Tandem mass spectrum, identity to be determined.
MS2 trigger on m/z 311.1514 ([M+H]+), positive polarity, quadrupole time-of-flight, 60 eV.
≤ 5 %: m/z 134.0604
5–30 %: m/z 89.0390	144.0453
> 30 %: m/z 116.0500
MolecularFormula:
C17H18N4O2
Which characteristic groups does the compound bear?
amide, benzene ring, indole, piperidine
Output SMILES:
Cc1noc(C2CCN(C(=O)c3cccc4cc[nH]c34)CC2)n1
